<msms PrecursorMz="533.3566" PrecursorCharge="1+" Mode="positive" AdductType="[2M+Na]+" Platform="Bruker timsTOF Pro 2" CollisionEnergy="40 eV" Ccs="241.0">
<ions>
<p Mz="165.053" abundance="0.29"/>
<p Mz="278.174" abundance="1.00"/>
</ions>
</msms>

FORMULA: C14H25NO3
SMILES: CCC1CCCN(C(=O)CC(C)(C)CC(=O)O)C1
